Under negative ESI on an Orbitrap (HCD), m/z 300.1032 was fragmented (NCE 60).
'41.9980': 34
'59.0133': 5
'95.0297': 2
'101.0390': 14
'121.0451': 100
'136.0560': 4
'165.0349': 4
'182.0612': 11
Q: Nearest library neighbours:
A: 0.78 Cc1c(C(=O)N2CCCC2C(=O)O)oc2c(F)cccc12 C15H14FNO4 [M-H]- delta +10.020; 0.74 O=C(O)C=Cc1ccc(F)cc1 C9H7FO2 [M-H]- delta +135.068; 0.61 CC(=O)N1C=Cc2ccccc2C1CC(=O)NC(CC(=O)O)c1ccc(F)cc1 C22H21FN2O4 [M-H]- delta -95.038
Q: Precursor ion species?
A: [M-H]-
Q: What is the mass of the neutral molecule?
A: 301.1114
Q: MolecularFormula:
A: C17H16FNO3
Q: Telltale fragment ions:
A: 59.0133 = acetate or sugar cross-ring ion, 41.9980 = cyanate
Q: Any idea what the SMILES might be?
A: O=C(O)CC(NC(=O)Cc1ccccc1)c1cccc(F)c1
